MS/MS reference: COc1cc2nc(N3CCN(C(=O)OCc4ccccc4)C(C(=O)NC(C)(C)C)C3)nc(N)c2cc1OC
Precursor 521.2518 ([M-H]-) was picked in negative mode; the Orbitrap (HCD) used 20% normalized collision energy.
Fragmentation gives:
ProductMz: 167.0825; 413.1925; 521.2490
norm. int.: 210; 999; 71
ann: C8H11N2O2-; C20H25N6O4-; -
